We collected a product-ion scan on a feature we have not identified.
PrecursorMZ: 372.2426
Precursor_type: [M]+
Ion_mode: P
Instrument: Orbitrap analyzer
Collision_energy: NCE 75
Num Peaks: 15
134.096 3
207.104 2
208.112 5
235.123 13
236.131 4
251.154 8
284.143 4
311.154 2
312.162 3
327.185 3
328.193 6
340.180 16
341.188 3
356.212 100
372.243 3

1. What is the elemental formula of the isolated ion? C25H30N3+
2. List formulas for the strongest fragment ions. 356.212 C24H26N3+, 251.154 C17H19N2+, 235.123 C16H15N2+
3. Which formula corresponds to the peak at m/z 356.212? C24H26N3+
4. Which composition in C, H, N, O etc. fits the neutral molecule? C25H30N3+
5. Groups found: aniline nitrogen; benzene ring
6. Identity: Gentian violet cation
7. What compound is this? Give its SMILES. CN(C)c1ccc(C(=C2C=CC(=[N+](C)C)C=C2)c2ccc(N(C)C)cc2)cc1
